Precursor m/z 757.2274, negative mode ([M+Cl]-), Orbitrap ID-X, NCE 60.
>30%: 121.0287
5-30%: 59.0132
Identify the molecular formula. C38H42O14
Chemical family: Organic acids and derivatives / Carboxylic acids and derivatives
Connectivity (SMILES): C=C1C(OC(=O)c2ccccc2)C(O)C(=O)C(C)(C)C2OC2C(C)C(=O)C2(OC(C)=O)C(C1OC(=O)c1ccccc1)C(OC(C)=O)C(C)(O)C2O
Name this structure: Kansuinine B
